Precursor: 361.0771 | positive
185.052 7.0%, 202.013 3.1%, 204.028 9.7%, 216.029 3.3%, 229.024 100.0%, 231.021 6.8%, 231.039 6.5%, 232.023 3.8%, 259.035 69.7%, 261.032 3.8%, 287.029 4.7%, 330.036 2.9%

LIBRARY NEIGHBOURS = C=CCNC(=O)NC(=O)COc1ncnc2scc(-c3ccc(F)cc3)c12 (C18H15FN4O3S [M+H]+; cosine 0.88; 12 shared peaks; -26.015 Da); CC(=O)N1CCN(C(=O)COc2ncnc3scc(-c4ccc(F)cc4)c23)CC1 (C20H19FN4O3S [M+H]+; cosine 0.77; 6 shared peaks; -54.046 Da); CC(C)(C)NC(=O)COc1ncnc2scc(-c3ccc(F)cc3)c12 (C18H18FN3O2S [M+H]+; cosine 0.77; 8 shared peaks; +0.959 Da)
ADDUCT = [M+H]+
CANDIDATE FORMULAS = C16H13FN4O3S (+1.6 ppm), C8H18ClFN8OS2 (-5.4 ppm), C12H15F3O9 (+8.4 ppm); 139 CHNOPSFCl formulas within 10 ppm
FORMULA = C16H13FN4O3S
PRECURSOR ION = C16H14FN4O3S+
FRAGMENTS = 287.029 C14H8FN2O2S+; 259.035 C13H8FN2OS+; 231.039 C12H8FN2S+; 229.024 C12H6FN2S+
RDBE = 12
SMILES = CNC(=O)NC(=O)COc1ncnc2scc(-c3ccc(F)cc3)c12
NAME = 1-(2-{[5-(4-fluorophenyl)thieno[2,3-d]pyrimidin-4-yl]oxy}acetyl)-3-methylurea
INSTRUMENT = Bruker timsTOF Pro 2
COLLISION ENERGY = 40 eV
CCS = 180.0
